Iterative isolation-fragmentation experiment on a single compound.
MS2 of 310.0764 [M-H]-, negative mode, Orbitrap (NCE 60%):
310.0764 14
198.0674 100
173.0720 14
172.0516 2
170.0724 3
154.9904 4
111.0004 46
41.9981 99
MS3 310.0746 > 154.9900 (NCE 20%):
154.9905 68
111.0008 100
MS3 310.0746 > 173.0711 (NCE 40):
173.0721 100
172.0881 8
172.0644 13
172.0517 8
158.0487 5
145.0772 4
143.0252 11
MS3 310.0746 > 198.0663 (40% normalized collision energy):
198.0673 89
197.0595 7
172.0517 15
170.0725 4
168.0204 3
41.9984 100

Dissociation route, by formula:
C17H13ClN3O- -(C6H5Cl)-> C11H8N3O-
Predicted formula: C17H14ClN3O
Top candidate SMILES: Cc1nc2ccc(NC(=O)c3ccc(Cl)cc3)cc2nc1C
